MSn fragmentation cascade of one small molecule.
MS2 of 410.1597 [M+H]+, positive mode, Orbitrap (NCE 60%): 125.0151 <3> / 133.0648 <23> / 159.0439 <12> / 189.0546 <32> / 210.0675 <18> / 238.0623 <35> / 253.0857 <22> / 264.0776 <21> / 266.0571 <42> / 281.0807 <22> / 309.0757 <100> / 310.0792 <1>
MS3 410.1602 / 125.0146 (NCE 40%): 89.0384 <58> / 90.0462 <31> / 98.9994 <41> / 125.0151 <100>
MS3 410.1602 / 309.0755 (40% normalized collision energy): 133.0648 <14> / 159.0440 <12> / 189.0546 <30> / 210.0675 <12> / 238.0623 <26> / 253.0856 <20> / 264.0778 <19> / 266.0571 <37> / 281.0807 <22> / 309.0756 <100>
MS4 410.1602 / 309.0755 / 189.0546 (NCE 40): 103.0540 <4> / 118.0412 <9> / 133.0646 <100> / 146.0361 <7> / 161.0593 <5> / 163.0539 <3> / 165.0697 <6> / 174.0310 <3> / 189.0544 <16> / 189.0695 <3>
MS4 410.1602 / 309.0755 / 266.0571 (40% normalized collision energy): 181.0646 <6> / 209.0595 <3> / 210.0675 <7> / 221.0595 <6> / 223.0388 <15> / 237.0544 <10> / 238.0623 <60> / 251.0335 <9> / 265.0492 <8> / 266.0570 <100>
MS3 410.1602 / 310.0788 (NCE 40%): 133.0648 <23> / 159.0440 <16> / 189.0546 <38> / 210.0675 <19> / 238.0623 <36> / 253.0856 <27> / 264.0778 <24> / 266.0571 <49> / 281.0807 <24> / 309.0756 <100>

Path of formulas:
C23H24NO6+, minus C5H11NO gives C18H13O5+, minus C7H4O2 gives C11H9O3+
C23H24NO6+, minus C5H11NO gives C18H13O5+, minus C2H3O gives C16H10O4+
FORMULA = C23H23NO6
SMILES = COc1ccc2c(=O)c(Oc3ccc(C(=O)NCC4CCCO4)cc3)c(C)oc2c1
